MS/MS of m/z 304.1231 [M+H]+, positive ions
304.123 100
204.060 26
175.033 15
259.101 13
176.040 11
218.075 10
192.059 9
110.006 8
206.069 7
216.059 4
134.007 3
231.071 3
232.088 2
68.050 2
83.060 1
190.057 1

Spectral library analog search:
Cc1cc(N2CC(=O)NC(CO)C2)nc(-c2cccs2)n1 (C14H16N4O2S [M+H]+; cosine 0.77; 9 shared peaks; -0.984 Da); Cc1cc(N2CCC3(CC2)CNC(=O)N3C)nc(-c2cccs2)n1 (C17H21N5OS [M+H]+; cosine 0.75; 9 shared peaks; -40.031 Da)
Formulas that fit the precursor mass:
C14H17N5OS (+1.5 ppm), C19H14FN3 (-4.5 ppm), C8H20Cl2FN7 (+5.6 ppm); 35 CHNOPSFCl formulas within 10 ppm
Elemental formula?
C14H17N5OS
Major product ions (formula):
259.101 C13H15N4S+; 204.060 C10H10N3S+; 175.033 C9H7N2S+
Tentative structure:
N1CCN(c2cc(C)nc(-c3cccs3)n2)CC1C(N)=O
Instrument:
Bruker timsTOF Pro 2
Energy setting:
stepped 20/40/60 eV
CCS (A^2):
169.1
